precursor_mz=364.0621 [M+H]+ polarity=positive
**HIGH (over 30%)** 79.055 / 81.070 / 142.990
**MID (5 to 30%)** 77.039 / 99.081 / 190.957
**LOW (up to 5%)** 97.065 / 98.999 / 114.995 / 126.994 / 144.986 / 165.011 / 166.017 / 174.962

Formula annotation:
C14H18ClNO6S
Annotate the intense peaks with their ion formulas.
190.957 C6H4ClO3S+; 99.081 C6H11O+; 81.070 C6H9+; 79.055 C6H7+; 77.039 C6H5+
Characteristic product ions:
77.039 = phenyl
Present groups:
carboxylic acid; sulfonamide; benzene ring; aryl chloride
Propose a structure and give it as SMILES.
O=C(O)CNS(=O)(=O)c1cc(Cl)ccc1OCC1CCCCO1
Which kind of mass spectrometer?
Bruker timsTOF Pro 2
Which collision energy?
40 eV
Collision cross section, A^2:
176.9
